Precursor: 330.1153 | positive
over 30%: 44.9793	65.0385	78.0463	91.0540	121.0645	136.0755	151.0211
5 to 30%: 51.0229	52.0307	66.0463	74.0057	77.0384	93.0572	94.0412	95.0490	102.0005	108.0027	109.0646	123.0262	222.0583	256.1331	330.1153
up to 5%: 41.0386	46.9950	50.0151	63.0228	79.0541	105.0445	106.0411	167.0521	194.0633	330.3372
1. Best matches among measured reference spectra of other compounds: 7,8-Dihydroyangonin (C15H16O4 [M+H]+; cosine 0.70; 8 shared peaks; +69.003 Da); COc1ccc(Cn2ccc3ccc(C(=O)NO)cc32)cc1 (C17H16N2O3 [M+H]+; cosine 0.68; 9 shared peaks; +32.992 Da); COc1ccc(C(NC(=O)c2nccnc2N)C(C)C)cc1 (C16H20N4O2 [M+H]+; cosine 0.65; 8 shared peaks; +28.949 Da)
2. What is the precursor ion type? [M+H]+
3. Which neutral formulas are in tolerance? C10H23N3O5S2 (+0.3 ppm), C16H21F2NS2 (-1.0 ppm), C18H19NO3S (-1.6 ppm), C15H17F2NO5 (+1.7 ppm), C13H22F3NOS2 (-4.5 ppm); 28 CHNOPSFCl formulas within 5 ppm
4. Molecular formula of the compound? C18H19NO3S
5. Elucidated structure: COc1ccc(C2SCC(=O)N2Cc2cccc(OC)c2)cc1
6. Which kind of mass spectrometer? Orbitrap ID-X, MSn scans merged into one pseudo-MS2
7. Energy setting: stepped or merged NCE 15/20/30/40/60
